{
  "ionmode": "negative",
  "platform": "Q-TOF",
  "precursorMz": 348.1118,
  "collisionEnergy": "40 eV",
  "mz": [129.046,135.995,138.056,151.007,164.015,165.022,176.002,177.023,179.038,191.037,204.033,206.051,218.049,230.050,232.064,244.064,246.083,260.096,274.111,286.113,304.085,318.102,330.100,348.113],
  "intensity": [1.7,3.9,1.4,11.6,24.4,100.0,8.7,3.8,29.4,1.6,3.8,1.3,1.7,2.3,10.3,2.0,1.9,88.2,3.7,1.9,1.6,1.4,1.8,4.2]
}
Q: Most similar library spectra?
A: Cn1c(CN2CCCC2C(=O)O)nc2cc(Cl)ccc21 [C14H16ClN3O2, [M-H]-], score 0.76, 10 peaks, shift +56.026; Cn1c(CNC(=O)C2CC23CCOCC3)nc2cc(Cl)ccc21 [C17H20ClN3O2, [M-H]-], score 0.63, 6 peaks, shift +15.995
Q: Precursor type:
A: [M-H]-
Q: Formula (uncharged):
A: C17H20ClN3O3
Q: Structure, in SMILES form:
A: O=C(O)C1C2CCC2CN1Cc1nc2cc(Cl)ccc2n1CCO
